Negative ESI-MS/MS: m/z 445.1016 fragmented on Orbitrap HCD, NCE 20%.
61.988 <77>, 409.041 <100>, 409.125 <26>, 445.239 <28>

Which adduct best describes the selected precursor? [M+Cl]-. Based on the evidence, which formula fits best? C19H21ClF2N4O2. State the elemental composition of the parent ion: C19H21Cl2F2N4O2-. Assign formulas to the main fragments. 409.125 C19H20ClF2N4O2-. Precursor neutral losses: ClH (hydrogen chloride) to 409.125. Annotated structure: c1(N2CCC(NC(=O)c3cnn(CC(C)C)c3C(F)F)C2=O)ccc(Cl)cc1.
